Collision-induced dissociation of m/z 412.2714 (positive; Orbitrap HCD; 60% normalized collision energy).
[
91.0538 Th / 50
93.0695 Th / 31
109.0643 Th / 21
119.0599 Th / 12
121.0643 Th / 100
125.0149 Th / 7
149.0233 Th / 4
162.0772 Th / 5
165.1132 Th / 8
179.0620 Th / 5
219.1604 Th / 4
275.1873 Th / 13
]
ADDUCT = [M+H]+
FORMULA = C23H33N5O2
SMILES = N1(c2cc(NCCC)ncn2)CCC(CCC(=O)NCc2ccccc2OC)CC1
NAME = N-[(2-METHOXYPHENYL)METHYL]-3-{1-[6-(PROPYLAMINO)PYRIMIDIN-4-YL]PIPERIDIN-4-YL}PROPANAMIDE
